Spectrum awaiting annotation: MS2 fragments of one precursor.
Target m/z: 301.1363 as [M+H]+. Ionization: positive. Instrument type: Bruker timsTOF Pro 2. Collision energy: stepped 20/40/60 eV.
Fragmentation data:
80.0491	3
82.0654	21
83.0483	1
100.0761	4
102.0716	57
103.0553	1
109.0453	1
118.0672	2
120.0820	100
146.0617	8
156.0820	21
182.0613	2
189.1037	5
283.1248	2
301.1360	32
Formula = C14H18F2N2O3
Smiles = O=C(NCCOc1ccccc1F)N1CC(F)CC1CO
